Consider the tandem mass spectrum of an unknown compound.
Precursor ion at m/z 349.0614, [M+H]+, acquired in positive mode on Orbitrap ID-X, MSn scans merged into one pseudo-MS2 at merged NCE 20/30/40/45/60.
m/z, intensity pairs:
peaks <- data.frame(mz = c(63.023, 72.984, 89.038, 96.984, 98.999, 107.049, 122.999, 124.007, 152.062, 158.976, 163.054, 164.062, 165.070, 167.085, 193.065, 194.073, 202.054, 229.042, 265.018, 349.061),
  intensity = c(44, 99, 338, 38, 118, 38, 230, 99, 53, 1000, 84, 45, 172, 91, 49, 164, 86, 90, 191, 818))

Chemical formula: C16H14Cl2N4O. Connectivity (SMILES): Clc1ccc(COc2cccc(CNc3ncn[nH]3)c2)c(Cl)c1.
